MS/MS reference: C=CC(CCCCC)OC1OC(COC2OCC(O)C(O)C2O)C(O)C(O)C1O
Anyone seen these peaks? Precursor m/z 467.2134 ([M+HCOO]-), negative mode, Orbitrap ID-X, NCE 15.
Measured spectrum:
44.9977[4] [CHO2-]  289.1640[21] [C14H25O6-]  421.2064[100] [C19H33O10-]  467.2120[7]
